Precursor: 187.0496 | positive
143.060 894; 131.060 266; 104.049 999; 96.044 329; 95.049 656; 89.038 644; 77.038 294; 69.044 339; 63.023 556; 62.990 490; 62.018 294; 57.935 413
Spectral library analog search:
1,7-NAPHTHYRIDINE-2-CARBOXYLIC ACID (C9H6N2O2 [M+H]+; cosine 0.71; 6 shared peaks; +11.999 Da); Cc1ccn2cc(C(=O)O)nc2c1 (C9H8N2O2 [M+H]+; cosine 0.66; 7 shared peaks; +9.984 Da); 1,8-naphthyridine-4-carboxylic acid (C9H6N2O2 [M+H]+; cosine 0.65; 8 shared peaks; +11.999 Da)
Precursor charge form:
[M+H-H2O]+
Exact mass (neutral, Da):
204.0535
Possible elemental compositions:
C6H12F3O2P (+0.9 ppm), C5H9ClN6O (+1.2 ppm), C8H10F2N2S (-1.9 ppm), C10H8N2O3 (-3.0 ppm), C5H8F4N2O2 (+3.4 ppm); 6 CHNOPSFCl formulas within 5 ppm
Neutral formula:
C10H8N2O3
Main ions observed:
143.060 C9H7N2+; 95.049 C6H7O+; 77.038 C6H5+; 69.044 C3H5N2+; 63.023 C5H3+
Which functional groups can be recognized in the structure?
carboxylic acid, phenol, benzene ring, imidazole
Give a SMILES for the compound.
n1ccn(-c2ccc(O)c(C(=O)O)c2)c1
Instrument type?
Orbitrap ID-X
Which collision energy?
NCE 60%
